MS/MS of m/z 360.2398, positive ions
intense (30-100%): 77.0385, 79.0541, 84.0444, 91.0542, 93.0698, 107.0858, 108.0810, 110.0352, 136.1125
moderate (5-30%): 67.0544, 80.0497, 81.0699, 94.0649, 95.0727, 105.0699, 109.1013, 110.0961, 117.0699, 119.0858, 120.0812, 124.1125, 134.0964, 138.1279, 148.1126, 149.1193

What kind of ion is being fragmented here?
[M+H]+
Monoisotopic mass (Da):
359.2321
What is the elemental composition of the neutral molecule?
C19H29N5O2
Best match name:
N-[8-(5-methyl-2H-1,2,3-triazole-4-carbonyl)-8-azaspiro[4.5]decan-1-yl]-2-(2-methylcyclopropyl)acetamide
Which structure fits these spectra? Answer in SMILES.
Cc1n[nH]nc1C(=O)N1CCC2(CCCC2NC(=O)CC2CC2C)CC1
MS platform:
Bruker timsTOF Pro 2
CE:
60 eV
Collision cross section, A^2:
187.5
